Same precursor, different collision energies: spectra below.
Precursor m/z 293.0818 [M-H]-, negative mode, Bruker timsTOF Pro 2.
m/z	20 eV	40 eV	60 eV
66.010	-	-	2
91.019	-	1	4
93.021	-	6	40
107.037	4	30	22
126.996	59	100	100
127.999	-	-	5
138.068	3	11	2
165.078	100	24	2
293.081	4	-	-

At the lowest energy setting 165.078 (C7H9N4O-) is the base peak; at the highest, 126.996 (C6H4ClO-) is.
formula	C13H15ClN4O2
smiles	CCC(CNC(=O)c1c[nH]nn1)Oc1ccccc1Cl
